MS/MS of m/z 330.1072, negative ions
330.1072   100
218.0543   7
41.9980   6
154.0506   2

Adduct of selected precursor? [M-H]-
Formula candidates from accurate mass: C14H16F3N3O3 (+0.3 ppm), C9H22FN5O3S2 (-1.0 ppm), C12H21N5O2S2 (+2.4 ppm); 29 CHNOPSFCl formulas within 5 ppm
Which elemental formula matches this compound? C14H16F3N3O3
Q: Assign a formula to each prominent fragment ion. 218.0543 C8H7F3N3O-, 41.9980 CNO-
Determine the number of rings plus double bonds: 7
Which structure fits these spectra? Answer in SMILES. O=C(NCC1(C(=O)O)CCC1)c1cc(C(F)(F)F)nn1C1CC1
Which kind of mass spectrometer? Orbitrap ID-X
Collision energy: 20% (normalized)
